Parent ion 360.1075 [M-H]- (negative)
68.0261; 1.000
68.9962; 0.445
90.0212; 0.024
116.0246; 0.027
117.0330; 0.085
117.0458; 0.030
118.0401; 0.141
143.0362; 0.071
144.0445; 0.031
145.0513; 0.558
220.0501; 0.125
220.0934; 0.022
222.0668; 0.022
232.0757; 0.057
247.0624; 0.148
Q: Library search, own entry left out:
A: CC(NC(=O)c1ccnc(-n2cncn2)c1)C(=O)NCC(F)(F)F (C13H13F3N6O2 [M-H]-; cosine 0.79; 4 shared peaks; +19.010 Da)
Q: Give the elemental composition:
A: C17H14F3N5O
Q: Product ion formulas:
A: 145.0513 C7H5N4-, 144.0445 C9H6NO-, 143.0362 C7H3N4-, 68.9962 CF3-, 68.0261 C2H2N3-
Q: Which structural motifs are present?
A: amide; benzene ring; pyridine; trifluoromethyl
Q: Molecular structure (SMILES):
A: CC(NC(=O)c1ccc(-n2cncn2)nc1)(c1ccccc1)C(F)(F)F
Q: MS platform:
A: Bruker timsTOF Pro 2
Q: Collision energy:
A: 60 eV
Q: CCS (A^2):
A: 180.4
